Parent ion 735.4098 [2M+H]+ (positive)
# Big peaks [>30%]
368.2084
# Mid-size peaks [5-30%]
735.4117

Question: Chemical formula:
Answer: C20H25N5O2
Question: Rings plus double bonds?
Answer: 11
Question: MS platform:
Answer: Bruker timsTOF Pro 2
Question: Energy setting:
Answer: 20 eV
Question: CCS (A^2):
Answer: 276.0
